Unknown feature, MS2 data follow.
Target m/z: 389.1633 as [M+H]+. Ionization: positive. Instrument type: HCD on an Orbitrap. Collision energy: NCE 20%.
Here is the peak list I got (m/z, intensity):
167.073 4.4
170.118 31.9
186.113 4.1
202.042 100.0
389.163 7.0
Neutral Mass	388.1554
Precursor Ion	C21H26ClN2O3+
Fragments	202.042 C12H9ClN+; 186.113 C9H16NO3+; 170.118 C9H16NO2+; 167.073 C12H9N+
Formula	C21H25ClN2O3
Rdbe	10
Class	Benzenoids > Benzene and substituted derivatives > Benzylethers
Groups	carboxylic acid, tertiary amine, benzene ring, pyridine, piperidine, aryl chloride
Smiles	O=C(O)CCCN1CCC(OC(c2ccc(Cl)cc2)c2ccccn2)CC1
Name	Bepotastine
